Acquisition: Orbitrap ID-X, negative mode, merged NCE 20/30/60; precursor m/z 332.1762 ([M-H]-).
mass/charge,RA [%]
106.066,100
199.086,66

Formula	C21H23N3O
Fragments	106.066 C7H8N-
Rdbe	12
Smiles	Cc1ccccc1NC(=O)NCC#CCN1CCc2ccccc2C1
